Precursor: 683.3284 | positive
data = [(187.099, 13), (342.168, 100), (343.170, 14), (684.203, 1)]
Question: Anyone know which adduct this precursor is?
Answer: [2M+H]+
Question: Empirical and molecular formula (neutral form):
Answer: C16H19N7O2
Question: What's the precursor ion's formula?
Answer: C32H39N14O4+
Question: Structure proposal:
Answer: Cn1c(N2CCC(Nc3cccc4nncn34)C2)cc(=O)n(C)c1=O
Question: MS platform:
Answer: Bruker timsTOF Pro 2
Question: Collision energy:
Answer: 20/40/60 eV combined
Question: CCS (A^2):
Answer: 242.8
